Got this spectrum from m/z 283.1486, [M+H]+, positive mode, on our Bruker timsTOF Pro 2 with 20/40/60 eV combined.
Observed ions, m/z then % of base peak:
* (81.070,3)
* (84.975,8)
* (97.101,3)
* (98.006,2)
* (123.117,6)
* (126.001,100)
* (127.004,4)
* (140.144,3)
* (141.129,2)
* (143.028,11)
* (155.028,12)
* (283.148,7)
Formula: C14H22N2O2S
Smiles: Cc1nscc1C(=O)NCC1CCOC1C(C)(C)C
